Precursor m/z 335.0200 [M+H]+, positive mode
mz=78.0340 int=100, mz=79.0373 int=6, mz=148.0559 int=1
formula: C15H12BrFN2O
groups: amide; benzene ring; pyridine; aryl fluoride; aryl bromide
smiles: O=C(c1ccccn1)N1CCCc2c(F)cc(Br)cc21
instrument: Bruker timsTOF Pro 2
collision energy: 60 eV
ccs: 164.3
